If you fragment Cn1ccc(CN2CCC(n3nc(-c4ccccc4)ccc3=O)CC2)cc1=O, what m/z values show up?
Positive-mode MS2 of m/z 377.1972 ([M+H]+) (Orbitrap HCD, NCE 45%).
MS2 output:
94.065:8 122.060:9 134.096:26 151.086:17 163.086:10 177.138:13 205.133:100 239.118:8
